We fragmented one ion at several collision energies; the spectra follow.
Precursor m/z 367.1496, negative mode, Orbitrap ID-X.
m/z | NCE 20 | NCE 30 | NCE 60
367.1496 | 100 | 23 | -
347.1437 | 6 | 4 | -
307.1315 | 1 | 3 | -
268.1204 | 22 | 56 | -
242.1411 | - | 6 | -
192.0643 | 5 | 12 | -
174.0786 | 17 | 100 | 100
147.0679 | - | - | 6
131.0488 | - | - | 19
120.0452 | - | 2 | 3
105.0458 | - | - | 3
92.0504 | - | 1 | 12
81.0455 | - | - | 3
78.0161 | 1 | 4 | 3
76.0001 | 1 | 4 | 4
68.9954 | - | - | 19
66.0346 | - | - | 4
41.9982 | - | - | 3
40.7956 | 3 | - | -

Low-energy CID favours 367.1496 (C16H18F3N6O-), whereas high-energy CID favours 174.0786 (C8H8N5-).
{"adduct": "[M-H]-", "fragments": "268.1204 C14H14N5O-, 192.0643 C8H9F3NO-, 174.0786 C8H8N5-, 92.0504 C6H6N-, 68.9954 CF3-", "formula": "C16H19F3N6O", "smiles": "Cn1nccc1-c1ccc(N2CCC(C(=O)NCC(F)(F)F)CC2)nn1"}
